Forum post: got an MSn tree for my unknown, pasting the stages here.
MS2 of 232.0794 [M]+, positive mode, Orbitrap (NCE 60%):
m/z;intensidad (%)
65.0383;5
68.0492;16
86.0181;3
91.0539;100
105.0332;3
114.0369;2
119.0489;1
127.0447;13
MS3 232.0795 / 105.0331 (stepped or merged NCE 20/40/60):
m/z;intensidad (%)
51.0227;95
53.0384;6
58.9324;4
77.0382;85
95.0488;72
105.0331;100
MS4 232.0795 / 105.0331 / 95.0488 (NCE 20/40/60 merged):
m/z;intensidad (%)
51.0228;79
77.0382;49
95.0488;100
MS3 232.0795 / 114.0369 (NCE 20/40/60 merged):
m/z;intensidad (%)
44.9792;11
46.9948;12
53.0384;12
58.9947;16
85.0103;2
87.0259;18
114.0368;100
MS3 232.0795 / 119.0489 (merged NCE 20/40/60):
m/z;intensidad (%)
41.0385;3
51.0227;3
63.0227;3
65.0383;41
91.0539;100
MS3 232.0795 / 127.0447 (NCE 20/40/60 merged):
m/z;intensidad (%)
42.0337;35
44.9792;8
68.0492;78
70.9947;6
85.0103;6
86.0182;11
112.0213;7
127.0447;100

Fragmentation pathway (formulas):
C13H14NOS+, minus C6H9NS gives C7H5O+
C13H14NOS+, minus C8H6O gives C5H8NS+
C13H14NOS+, minus C5H7NS gives C8H7O+
C13H14NOS+, minus C7H5O gives C6H9NS+
formula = C13H14NOS+
class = Organooxygen compounds / Carbonyl compounds
smiles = Cc1sc[n+](CC(=O)c2ccccc2)c1C
name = Alagebrium
